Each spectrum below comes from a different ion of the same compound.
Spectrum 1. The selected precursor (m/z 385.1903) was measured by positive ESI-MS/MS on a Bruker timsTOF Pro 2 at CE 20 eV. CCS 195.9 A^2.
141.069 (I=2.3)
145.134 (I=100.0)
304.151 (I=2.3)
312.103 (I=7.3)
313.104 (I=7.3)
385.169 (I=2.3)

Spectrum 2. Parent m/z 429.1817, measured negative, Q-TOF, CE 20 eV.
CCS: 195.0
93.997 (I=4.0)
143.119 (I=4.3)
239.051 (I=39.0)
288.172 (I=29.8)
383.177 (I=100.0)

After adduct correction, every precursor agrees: 384.1830 from 385.1903 as [M+H]+; 384.1835 from 429.1817 as [M+HCOO]-.
Formula	C17H28N4O4S
Fragments	from the [M+H]+ precursor, 312.103 C13H18N3O4S+, 145.134 C7H17N2O+
Name	N-tert-butyl-2-{methyl[({4-[(methylsulfamoyl)methyl]phenyl}methyl)carbamoyl]amino}acetamide
Smiles	CNS(=O)(=O)Cc1ccc(CNC(=O)N(C)CC(=O)NC(C)(C)C)cc1
